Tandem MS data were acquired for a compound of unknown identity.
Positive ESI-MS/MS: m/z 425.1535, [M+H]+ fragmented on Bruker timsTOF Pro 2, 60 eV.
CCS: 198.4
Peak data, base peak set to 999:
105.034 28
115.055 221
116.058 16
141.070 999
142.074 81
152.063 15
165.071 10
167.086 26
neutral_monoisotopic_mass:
424.1457
What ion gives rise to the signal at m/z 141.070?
C11H9+
Telltale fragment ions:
105.034 = benzoyl
Formula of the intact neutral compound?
C23H24N2O4S
In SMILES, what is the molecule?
c1cccc2c(COC3CN(C(=O)c4cccc(S(=O)(=O)NCC)c4)C3)cccc12
